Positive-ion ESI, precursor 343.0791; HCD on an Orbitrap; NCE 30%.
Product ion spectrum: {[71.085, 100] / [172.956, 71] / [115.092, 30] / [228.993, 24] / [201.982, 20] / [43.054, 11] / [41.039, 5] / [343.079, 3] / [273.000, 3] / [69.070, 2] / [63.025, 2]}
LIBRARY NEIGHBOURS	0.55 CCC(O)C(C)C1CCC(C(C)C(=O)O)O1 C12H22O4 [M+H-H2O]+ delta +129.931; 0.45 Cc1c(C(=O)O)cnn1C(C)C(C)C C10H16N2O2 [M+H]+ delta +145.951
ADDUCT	[M+H-H2O]+
FORMULA	C14H19BCl2N2O4
FRAGMENTS	172.956 C7H3Cl2O+; 115.092 C5H12BO2+; 71.085 C5H11+
SMILES	c1(Cl)ccc(Cl)c(C(=O)NCC(=O)NC(CC(C)C)B(O)O)c1
NAME	Ixazomib
